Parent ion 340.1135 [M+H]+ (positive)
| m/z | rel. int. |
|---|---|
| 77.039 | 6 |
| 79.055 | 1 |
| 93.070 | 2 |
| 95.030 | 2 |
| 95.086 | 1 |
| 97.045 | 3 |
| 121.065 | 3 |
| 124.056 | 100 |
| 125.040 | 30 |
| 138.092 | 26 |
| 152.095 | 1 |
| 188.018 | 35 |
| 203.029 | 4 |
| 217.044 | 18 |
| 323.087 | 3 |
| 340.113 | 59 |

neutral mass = 339.1053
formula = C15H18FN3O3S
diagnostic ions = 77.039 = phenyl
smiles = NS(=O)(=O)c1ccc(CNCc2noc3c2CCCC3)c(F)c1
name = 3-fluoro-4-({[(4,5,6,7-tetrahydro-1,2-benzoxazol-3-yl)methyl]amino}methyl)benzene-1-sulfonamide
instrument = Bruker timsTOF Pro 2
collision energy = stepped 20/40/60 eV
ccs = 184.1
